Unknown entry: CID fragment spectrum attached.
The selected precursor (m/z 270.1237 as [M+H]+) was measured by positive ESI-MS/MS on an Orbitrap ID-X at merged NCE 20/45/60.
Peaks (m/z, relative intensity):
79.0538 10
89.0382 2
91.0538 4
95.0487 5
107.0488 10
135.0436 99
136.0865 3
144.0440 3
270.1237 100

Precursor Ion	C15H16N3O2+
Fragments	135.0436 C8H7O2+, 107.0488 C7H7O+, 95.0487 C6H7O+, 91.0538 C7H7+, 79.0538 C6H7+
Formula	C15H15N3O2
Rdbe	10
Smiles	O=C(O)c1cccc(CNc2ncnc3c2CCC3)c1
